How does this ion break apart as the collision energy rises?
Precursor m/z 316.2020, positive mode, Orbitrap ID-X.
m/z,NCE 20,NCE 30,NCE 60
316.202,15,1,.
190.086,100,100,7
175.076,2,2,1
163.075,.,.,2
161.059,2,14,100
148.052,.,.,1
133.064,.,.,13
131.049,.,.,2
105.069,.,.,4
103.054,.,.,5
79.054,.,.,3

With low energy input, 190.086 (C11H12NO2+) is the prominent product ion; with high energy input, 161.059 (C10H9O2+) is.
ADDUCT	[M+H]+
FRAGMENTS	190.086 C11H12NO2+, 161.059 C10H9O2+, 133.064 C9H9O+
FORMULA	C18H25N3O2
SMILES	COc1ccc(C(=O)N2CC3CCCC3(N)C2)c2c1CNCC2
